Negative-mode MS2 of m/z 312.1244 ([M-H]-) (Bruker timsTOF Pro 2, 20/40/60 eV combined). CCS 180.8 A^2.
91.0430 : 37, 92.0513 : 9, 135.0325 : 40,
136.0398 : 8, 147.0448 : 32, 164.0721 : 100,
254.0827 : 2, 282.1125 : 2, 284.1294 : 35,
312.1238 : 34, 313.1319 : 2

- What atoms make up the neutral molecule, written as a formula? C18H19NO4
- Precursor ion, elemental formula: C18H18NO4-
- Name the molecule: ethyl 4-(5-methyl-1,3-dioxo-2,3,3a,4,7,7a-hexahydro-1H-isoindol-2-yl)benzoate
- Proposed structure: CCOC(=O)c1ccc(N2C(=O)C3CC=C(C)CC3C2=O)cc1
